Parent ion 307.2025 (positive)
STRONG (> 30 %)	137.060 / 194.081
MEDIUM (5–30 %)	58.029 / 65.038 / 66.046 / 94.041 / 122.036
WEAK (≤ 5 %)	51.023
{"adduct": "[M+H]+", "neutral_mass": "306.1943", "formula": "C17H26N2O3", "groups": "amide, methoxy, secondary amine, benzene ring", "smiles": "COc1cc(CNC2CCCCCC2)ccc1OCC(N)=O", "instrument": "Orbitrap ID-X, MSn scans merged into one pseudo-MS2", "collision_energy": "NCE 15/20/40/60 merged"}
